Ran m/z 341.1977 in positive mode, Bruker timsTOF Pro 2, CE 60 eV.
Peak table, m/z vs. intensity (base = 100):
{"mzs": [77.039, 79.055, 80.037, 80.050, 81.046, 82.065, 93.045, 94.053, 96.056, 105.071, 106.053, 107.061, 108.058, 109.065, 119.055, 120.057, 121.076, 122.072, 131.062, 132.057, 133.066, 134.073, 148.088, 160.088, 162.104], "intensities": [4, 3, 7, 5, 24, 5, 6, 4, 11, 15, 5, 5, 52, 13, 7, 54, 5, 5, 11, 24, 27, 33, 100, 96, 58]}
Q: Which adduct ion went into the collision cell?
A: [M+H]+
Q: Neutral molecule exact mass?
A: 340.1899
Q: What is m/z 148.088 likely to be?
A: C8H10N3+
Q: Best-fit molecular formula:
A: C19H24N4O2
Q: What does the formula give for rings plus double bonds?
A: 10
Q: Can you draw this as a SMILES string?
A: Cc1cccc(C)c1OCC(=O)NCC1CCCN1c1cccnn1
